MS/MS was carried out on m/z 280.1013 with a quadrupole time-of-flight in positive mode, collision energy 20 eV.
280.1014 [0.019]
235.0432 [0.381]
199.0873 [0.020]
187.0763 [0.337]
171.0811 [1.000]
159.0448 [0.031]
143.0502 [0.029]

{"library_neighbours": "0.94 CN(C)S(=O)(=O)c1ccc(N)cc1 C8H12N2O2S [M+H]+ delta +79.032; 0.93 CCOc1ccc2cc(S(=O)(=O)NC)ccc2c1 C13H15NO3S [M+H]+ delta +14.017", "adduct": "[M+H]+", "neutral_mass": "279.0929", "formula": "C14H17NO3S", "precursor_ion": "C14H18NO3S+", "fragments": "235.0432 C12H11O3S+; 171.0811 C12H11O+", "rdbe": "7", "smiles": "CCOc1ccc2cc(S(=O)(=O)N(C)C)ccc2c1"}
